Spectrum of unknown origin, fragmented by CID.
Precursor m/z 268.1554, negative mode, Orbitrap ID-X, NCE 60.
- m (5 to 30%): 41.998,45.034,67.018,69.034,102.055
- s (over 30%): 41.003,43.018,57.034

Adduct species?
[M-H]-
Which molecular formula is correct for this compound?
C14H23NO4
Canonical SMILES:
C12(CCN(C(=O)C(CC)OCC)CC1)CC2C(=O)O
